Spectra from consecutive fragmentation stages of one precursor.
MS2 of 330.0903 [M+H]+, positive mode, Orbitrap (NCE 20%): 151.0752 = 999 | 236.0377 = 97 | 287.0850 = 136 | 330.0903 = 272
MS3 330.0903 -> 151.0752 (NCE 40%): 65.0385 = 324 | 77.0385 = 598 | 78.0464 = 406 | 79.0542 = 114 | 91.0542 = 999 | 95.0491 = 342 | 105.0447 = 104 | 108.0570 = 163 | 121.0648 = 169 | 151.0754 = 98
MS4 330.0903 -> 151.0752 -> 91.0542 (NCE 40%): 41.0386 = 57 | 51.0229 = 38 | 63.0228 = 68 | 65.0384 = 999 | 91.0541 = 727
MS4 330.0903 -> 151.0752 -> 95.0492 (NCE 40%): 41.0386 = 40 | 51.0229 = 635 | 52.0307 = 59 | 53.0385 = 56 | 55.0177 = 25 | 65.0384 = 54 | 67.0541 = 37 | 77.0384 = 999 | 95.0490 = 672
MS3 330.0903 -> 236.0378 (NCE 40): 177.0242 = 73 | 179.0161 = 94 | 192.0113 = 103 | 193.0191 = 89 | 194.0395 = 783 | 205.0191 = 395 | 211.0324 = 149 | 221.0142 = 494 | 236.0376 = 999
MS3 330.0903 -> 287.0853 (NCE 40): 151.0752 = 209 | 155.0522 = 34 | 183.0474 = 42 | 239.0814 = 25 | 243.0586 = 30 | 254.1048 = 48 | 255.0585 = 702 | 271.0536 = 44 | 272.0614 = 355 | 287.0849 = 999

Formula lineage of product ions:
C16H16N3O3S+ -(C7H5N3OS)-> C9H11O2+ -(C2H4O2)-> C7H7+
C16H16N3O3S+ -(C7H5N3OS)-> C9H11O2+ -(C3H4O)-> C6H7O+
C16H16N3O3S+ -(CHNO)-> C15H15N2O2S+
Formula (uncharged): C16H15N3O3S
Top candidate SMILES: COc1cc(CSc2nc(=O)n3ccccc3n2)cc(OC)c1
